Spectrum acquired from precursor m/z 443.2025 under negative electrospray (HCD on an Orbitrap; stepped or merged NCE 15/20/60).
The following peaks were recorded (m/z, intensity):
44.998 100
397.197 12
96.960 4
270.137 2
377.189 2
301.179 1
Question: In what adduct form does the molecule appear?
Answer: [M+HCOO]-
Question: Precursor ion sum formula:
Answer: C19H26F3N6O3-
Question: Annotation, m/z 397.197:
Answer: C18H24F3N6O-
Question: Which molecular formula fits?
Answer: C18H25F3N6O
Question: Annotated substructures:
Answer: amide; pyrazole; trifluoromethyl
Question: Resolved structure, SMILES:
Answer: CCCN(CCC)C(=O)c1cc2n(n1)C(C(F)(F)F)CC(c1cnn(C)c1)N2
